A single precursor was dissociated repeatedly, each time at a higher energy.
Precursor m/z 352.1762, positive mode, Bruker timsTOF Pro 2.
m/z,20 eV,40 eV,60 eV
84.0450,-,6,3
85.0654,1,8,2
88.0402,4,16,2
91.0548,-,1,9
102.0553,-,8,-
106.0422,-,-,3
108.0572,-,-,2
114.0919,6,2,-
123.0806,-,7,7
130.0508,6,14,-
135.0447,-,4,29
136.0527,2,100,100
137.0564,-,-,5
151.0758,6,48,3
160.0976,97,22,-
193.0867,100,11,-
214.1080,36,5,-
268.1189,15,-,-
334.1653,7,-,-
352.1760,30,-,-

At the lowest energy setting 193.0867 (C11H13O3+) is the base peak; at the highest, 136.0527 (C8H8O2+) is.
1. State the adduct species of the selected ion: [M+H]+
2. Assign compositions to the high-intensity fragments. 268.1189 C13H18NO5+; 214.1080 C10H16NO4+; 193.0867 C11H13O3+; 160.0976 C7H14NO3+; 151.0758 C9H11O2+; 136.0527 C8H8O2+; 135.0447 C8H7O2+; 130.0508 C5H8NO3+
3. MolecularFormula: C18H25NO6
4. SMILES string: COc1cc(C)ccc1OCCC(=O)N(CC(=O)O)C1CCOCC1
